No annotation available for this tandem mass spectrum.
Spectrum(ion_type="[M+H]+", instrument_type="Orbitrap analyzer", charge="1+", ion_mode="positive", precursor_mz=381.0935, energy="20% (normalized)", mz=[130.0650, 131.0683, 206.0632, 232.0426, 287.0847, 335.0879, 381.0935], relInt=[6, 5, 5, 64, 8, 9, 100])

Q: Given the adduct [M+H]+, what is the neutral mass? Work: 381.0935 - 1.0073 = 380.0862 Da.
Mass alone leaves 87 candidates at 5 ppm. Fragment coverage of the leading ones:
C17H20N2O4S2 -0.6 ppm, 95%
C15H14F2N6O2S -1.3 ppm, 95%
C13H17FN2O10 -1.3 ppm, 90%
C16H20Cl2F2N2O2 -2.0 ppm, 90%
Tie-break: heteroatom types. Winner C17H20N2O4S2 (-0.6 ppm, RDBE 9); runner-up C15H14F2N6O2S needs more element kinds.
Fragment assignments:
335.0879 C16H19N2O2S2+, loss of formic acid (or H2O + CO) (CH2O2)
287.0847 C15H15N2O2S+, loss of C2H6O2S
232.0426 C12H10NO2S+, loss of C5H11NO2S
206.0632 C11H12NOS+, loss of C6H9NO3S
Structural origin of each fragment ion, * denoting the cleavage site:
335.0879 *C(CCSC)NC(=O)c1sc(-c2cccc(OC)c2)nc1C
287.0847 *CCC(*)NC(=O)c1sc(-c2cccc(OC)c2)nc1C
232.0426 *C(=O)c1sc(-c2cccc(OC)c2)nc1C
206.0632 *c1sc(-c2cccc(OC)c2)nc1C
Compound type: Amino acids, peptides, and analogues
Taken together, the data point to (2S)-2-[[2-(3-methoxyphenyl)-4-methyl-1,3-thiazole-5-carbonyl]amino]-4-methylsulfanylbutanoic acid (C17H20N2O4S2; COc1cccc(-c2nc(C)c(C(=O)NC(CCSC)C(=O)O)s2)c1).
